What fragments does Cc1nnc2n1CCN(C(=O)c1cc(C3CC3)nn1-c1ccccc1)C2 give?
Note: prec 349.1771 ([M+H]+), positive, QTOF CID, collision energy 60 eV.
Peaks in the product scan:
77.040 <16> (C6H5+)
89.040 <16>
115.055 <13>
116.052 <35>
128.057 <24>
129.071 <17>
130.067 <11>
142.056 <17>
143.061 <17> (C9H7N2+)
143.074 <16>
154.066 <12> (C11H8N+)
156.078 <15>
167.061 <9> (C11H7N2+)
168.070 <40> (C11H8N2+)
181.077 <19> (C12H9N2+)
182.085 <24> (C12H10N2+)
211.087 <100> (C13H11N2O+)
CCS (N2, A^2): 191.3
